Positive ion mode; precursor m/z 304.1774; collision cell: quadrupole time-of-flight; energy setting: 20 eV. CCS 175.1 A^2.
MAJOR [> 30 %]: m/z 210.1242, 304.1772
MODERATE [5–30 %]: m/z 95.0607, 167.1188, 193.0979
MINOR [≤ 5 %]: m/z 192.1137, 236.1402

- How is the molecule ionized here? [M+H]+
- Give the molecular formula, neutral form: C15H21N5O2
- Exercise: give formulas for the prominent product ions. 210.1242 C10H16N3O2+, 193.0979 C10H13N2O2+, 167.1188 C9H15N2O+, 95.0607 C5H7N2+
- Canonical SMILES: CCn1ccnc1C1OCCC1C(=O)NC(C)c1cn[nH]c1
